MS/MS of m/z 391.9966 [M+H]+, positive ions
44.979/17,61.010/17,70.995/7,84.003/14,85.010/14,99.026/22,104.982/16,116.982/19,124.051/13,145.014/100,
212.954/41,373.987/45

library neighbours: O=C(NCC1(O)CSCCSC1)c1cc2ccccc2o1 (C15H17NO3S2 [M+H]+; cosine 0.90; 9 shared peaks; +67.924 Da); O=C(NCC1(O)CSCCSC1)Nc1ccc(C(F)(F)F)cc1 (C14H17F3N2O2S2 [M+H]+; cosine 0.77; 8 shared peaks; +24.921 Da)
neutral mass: 390.9911
formula: C14H18BrNO3S2
rdbe: 6
smiles: COc1ccc(Br)c(C(=O)NCC2(O)CSCCSC2)c1
instrument: Orbitrap ID-X, MSn scans merged into one pseudo-MS2
collision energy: merged NCE 15/20/40/60
